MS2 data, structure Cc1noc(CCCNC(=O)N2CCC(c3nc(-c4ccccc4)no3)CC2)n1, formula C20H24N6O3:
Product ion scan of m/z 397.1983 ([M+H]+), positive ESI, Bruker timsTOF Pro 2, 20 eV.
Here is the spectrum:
1) 230.1295(999) <C13H16N3O+>
2) 397.1987(471) <C20H25N6O3+>
3) 168.0777(465) <C7H10N3O2+>
4) 256.1089(199) <C14H14N3O2+>
5) 145.0406(49) <C8H5N2O+>
6) 112.0763(39) <C6H10NO+>
7) 228.1136(25) <C13H14N3O+>
